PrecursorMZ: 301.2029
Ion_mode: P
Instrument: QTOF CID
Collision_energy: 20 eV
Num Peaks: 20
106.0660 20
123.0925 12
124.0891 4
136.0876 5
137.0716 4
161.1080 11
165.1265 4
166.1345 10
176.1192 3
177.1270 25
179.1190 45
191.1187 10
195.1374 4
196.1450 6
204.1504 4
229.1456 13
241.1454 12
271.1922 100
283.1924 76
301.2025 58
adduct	[M+H]+
formula	C17H24N4O
neutral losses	H2O (water) to 283.1924, CH2O (formaldehyde) to 271.1922
smiles	N(C(C)c1ccccn1)C1CCOC1c1ccnn1C(C)C
